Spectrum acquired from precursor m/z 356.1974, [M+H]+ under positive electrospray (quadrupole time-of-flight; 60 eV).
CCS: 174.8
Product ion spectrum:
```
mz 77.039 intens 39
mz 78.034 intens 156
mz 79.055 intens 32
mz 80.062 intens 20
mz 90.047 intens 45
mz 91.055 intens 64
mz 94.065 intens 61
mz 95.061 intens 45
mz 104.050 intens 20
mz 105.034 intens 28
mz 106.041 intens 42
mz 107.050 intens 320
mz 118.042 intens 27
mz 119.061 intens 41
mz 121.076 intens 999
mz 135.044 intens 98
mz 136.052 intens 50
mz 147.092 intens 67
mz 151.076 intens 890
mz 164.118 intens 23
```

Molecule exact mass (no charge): 355.1896. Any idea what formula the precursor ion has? C20H26N3O3+. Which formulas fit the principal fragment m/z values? 151.076 C9H11O2+; 121.076 C7H9N2+; 107.050 C7H7O+. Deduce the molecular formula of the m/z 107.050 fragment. C7H7O+. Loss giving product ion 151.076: C11H15N3O. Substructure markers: 107.050 = hydroxybenzyl; 91.055 = benzyl/tropylium; 77.039 = phenyl. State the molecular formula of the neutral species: C20H25N3O3. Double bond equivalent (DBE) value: 10. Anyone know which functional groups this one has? amide; methoxy; aniline nitrogen; benzene ring; pyridine; piperazine. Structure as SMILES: c1cc(CCC(=O)N2CCN(c3ccccn3)CC2)cc(OC)c1OC.
